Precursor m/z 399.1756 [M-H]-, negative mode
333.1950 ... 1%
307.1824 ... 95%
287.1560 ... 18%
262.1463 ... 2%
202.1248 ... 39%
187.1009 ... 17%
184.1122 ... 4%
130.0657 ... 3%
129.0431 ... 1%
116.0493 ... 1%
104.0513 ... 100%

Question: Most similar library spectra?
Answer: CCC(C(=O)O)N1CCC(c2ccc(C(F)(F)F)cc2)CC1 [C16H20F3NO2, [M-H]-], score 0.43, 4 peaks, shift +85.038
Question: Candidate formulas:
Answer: C14H27ClF6N4 (+0.1 ppm), C22H28N2O3S (+2.0 ppm), C18H32Cl2F2N2O (-7.7 ppm); 105 CHNOPSFCl formulas within 10 ppm
Question: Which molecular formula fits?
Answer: C22H28N2O3S
Question: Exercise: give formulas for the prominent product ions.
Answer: 307.1824 C20H23N2O-; 287.1560 C20H19N2-; 202.1248 C13H16NO-; 187.1009 C12H13NO-; 184.1122 C13H14N-; 104.0513 C7H6N-
Question: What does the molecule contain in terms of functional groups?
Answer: amide; aniline nitrogen; sulfonamide; benzene ring
Question: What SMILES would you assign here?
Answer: CC(C)c1cccc(C(C)C)c1NC(=O)c1ccc(N2CCCS2(=O)=O)cc1
Question: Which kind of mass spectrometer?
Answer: Bruker timsTOF Pro 2
Question: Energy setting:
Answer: 60 eV
Question: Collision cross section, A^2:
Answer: 208.5
